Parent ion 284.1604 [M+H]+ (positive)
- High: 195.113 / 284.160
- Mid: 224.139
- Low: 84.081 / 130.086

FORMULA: C13H21N3O4
SMILES: COCC(=O)NCCCN1C(=O)NC2(CCCC2)C1=O
INSTRUMENT: Orbitrap ID-X
COLLISION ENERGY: 20% (normalized)
